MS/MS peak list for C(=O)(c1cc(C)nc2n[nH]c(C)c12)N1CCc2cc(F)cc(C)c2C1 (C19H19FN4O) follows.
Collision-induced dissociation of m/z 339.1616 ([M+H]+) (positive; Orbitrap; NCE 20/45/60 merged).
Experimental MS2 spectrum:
#m/z,intensidade
107.060,5
120.080,16
147.079,6
148.086,100
164.087,10
190.108,5
203.092,2
339.161,30
